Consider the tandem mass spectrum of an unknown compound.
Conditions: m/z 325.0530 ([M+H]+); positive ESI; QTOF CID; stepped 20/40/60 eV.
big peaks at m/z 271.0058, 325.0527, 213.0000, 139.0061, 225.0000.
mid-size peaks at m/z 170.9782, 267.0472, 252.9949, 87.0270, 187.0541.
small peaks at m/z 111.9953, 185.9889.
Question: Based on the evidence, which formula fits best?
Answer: C13H13ClN4O2S
Question: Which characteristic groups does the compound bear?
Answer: amide, pyridine, aryl chloride
Question: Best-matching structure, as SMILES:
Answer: O=C(COCC1CC1)Nc1nc(-c2ncccc2Cl)ns1
